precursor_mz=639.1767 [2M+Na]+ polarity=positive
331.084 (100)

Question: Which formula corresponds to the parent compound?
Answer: C13H16N4O3S
Question: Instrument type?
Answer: Bruker timsTOF Pro 2
Question: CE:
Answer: 20 eV
Question: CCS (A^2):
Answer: 236.8
